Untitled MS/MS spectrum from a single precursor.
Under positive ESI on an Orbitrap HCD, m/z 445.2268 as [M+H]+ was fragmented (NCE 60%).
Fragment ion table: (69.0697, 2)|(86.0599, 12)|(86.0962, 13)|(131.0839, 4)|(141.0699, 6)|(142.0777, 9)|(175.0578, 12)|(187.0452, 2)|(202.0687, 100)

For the [M+H]+ case the neutral comes to 445.2268 - 1.0073 = 444.2195 Da.
66 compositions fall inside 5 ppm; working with C23H32N4O3S (0.0 ppm; RDBE 10).
Peak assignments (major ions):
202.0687 C12H12NS+, loss of C11H21N3O3
86.0962 C5H12N+, loss of C18H21N3O3S
86.0599 C4H8NO+, loss of C19H25N3O2S
Substructure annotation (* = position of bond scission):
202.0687 *C(C)c1ccc(-c2scnc2C)cc1
86.0962 *C(N)C(C)(C)C
86.0599 *C1CC(O)CN1*
Answer: E3 ligase Ligand 1A; C23H32N4O3S; Cc1ncsc1-c1ccc(C(C)NC(=O)C2CC(O)CN2C(=O)C(N)C(C)(C)C)cc1
